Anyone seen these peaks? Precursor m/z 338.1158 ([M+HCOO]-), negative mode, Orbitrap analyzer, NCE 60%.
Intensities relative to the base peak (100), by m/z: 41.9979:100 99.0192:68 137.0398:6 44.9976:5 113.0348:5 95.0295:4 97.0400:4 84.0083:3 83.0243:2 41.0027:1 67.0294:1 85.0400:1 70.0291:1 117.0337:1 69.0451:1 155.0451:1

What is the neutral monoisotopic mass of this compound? 293.1176
Determine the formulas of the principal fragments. 41.9979 CNO-
Diagnostic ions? 41.9979 = cyanate
Composition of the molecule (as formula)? C14H16FN3O3
Structural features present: alcohol, urea, benzene ring, aryl fluoride
Connectivity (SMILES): Cc1nocc1NC(=O)NCC(C)(O)c1ccc(F)cc1
